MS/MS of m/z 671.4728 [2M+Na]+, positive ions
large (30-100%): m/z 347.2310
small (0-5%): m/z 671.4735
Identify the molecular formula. C18H32N2O3
Main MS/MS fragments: 347.2310 C18H32N2NaO3+
Instrument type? Bruker timsTOF Pro 2
Which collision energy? stepped 20/40/60 eV
CCS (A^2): 270.4
